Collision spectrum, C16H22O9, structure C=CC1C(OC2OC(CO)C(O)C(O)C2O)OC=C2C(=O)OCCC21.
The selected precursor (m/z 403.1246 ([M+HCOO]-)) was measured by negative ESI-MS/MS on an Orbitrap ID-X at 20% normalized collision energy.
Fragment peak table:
44.9980 999
125.0245 477
195.0659 203
89.0244 137
179.0560 116
357.1173 80
403.1230 69
59.0137 63
119.0350 62
71.0137 40
101.0245 40
113.0246 38
161.0456 36
81.0345 33
143.0350 28
151.0764 23
